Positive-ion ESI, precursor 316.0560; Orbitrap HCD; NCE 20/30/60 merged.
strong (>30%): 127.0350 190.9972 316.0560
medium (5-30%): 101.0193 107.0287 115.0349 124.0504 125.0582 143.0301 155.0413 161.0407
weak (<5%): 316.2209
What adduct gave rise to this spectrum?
[M+H]+
Possible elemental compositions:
C12H11F2N3O3S (-0.6 ppm), C16H14NO2PS (+1.4 ppm), C9H10ClN7O4 (+1.4 ppm); 36 CHNOPSFCl formulas within 5 ppm
From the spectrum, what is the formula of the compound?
C12H11F2N3O3S
Major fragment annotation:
190.9972 C7H5F2O2S+; 127.0350 C7H5F2+; 125.0582 C5H7N3O+; 124.0504 C5H6N3O+; 115.0349 C6H5F2+; 107.0287 C7H4F+
Key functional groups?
sulfonamide, benzene ring, aryl fluoride
2D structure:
Cc1cc(F)c(S(=O)(=O)Nc2nnc(C3CC3)o2)cc1F
